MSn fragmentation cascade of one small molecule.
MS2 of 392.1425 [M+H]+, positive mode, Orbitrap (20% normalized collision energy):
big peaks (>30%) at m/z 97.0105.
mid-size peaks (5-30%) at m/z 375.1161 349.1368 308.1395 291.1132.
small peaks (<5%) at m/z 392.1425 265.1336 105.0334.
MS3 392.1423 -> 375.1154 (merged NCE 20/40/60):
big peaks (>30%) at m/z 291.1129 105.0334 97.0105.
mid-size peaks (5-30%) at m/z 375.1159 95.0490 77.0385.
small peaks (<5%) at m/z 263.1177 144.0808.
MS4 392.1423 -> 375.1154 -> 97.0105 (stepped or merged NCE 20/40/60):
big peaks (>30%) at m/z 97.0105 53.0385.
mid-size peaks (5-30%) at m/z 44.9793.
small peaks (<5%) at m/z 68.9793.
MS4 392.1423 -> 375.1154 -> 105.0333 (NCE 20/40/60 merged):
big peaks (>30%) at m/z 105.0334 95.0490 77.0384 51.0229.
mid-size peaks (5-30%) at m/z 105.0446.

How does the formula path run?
C22H22N3O2S+ -(H3N)-> C22H19N2O2S+ -(C17H14N2O2)-> C5H5S+
C22H22N3O2S+ -(H3N)-> C22H19N2O2S+ -(C15H14N2OS)-> C7H5O+
Question: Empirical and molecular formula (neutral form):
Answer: C22H21N3O2S
Question: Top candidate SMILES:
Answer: O=C(NCc1cccs1)Nc1ccc2c(c1)N(C(=O)c1ccccc1)CCC2
